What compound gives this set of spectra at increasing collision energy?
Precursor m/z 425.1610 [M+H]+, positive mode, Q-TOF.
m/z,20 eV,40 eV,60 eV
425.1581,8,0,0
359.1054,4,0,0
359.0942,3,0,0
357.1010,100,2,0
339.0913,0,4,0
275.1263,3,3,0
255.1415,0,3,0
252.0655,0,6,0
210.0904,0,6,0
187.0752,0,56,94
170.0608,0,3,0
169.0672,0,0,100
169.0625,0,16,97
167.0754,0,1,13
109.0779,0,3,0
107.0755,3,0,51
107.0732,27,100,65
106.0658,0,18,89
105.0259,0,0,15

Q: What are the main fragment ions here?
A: 357.1010 C17H17N4O3S+; 107.0732 C7H9N+; 106.0658 C7H8N+
Q: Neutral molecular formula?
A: C22H24N4O3S
Q: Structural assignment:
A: CN(c1ccccc1)S(=O)(=O)c1cccc(C(=O)Nc2ccnn2C(C)C2CC2)c1
